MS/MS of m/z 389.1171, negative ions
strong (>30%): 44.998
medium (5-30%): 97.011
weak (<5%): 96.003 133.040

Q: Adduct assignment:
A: [M+HCOO]-
Q: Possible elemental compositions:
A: C18H20N2O3S (-1.6 ppm), C11H23ClFN4O3P (+2.5 ppm), C18H23ClF2S (+3.5 ppm), C10H19ClF2N6O3 (+4.0 ppm); 42 CHNOPSFCl formulas within 5 ppm
Q: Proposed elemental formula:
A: C18H20N2O3S
Q: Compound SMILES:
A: c1(N2CC(CNC(=O)Cc3cccs3)CC2=O)ccc(OC)cc1
Q: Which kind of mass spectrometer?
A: Orbitrap ID-X
Q: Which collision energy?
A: NCE 60
